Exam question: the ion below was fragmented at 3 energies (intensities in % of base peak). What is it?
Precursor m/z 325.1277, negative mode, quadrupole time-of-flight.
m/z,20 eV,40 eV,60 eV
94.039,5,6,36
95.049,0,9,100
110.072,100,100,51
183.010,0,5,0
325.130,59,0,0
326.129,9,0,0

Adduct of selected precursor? [M-H]-. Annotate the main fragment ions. 110.072 C5H8N3-, 94.039 C4H4N3-. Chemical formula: C15H17F3N4O. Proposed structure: CC(C)c1nncn1CCNC(=O)c1ccc(C(F)(F)F)cc1.
